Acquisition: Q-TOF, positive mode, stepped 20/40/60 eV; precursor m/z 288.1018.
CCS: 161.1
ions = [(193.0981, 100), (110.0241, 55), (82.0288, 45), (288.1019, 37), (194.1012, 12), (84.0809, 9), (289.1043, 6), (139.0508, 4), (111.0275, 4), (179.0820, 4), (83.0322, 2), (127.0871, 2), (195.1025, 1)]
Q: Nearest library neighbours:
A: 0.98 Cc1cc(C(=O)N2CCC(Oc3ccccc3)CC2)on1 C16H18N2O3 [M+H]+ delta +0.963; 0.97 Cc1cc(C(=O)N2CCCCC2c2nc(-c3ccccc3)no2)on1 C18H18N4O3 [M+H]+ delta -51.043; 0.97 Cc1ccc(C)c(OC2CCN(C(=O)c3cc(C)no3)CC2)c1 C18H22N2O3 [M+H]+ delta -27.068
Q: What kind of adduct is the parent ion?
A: [M+H]+
Q: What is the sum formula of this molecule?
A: C11H17N3O4S
Q: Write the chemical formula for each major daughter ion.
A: 193.0981 C10H13N2O2+; 179.0820 C9H11N2O2+; 139.0508 C6H7N2O2+; 110.0241 C5H4NO2+; 84.0809 C5H10N+; 82.0288 C4H4NO+
Q: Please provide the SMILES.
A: C1C(NS(C)(=O)=O)CCCN1C(=O)c1cc(C)no1
